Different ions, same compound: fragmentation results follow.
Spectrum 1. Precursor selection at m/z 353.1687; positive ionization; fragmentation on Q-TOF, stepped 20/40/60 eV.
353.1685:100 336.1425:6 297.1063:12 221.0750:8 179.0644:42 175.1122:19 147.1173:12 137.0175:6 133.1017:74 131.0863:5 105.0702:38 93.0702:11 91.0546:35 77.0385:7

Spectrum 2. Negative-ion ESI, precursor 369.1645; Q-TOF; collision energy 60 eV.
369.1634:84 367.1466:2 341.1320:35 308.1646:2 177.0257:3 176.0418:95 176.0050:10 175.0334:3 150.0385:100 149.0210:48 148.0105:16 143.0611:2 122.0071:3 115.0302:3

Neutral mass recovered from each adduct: 370.1720 from 353.1687 as [M+H-H2O]+, 370.1718 from 369.1645 as [M-H]-.
{"formula": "C21H26N2O2S", "fragments": "from the [M+H-H2O]+ precursor, 179.0644 C9H11N2S+, 175.1122 C12H15O+, 133.1017 C10H13+, 105.0702 C8H9+, 91.0546 C7H7+", "smiles": "N#Cc1c(NC(=O)CC23CC4CC(CC(O)(C4)C2)C3)sc2c1CCCC2"}
